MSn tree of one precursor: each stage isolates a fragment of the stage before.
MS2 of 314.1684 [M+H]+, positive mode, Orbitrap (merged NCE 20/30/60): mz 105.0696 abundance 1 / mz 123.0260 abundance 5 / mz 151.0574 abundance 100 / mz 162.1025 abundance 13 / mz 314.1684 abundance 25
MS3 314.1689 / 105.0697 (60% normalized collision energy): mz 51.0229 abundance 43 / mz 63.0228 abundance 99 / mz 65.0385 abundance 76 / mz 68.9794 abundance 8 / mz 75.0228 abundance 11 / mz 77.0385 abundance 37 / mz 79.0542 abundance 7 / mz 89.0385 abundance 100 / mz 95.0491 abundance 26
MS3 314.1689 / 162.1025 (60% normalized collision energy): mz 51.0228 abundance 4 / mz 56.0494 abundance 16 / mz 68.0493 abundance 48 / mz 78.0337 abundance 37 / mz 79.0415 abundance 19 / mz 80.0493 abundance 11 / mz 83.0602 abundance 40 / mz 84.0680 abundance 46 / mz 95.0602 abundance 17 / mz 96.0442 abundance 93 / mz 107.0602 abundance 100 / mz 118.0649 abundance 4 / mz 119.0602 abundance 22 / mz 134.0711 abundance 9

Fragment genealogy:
C18H24N3S+, minus C9H12S gives C9H12N3+
{"formula": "C18H23N3S", "smiles": "c12scc(CN3CCN(c4ccccn4)CC3)c1CCCC2", "name": "1-(PYRIDIN-2-YL)-4-[(4,5,6,7-TETRAHYDRO-1-BENZOTHIOPHEN-3-YL)METHYL]PIPERAZINE"}
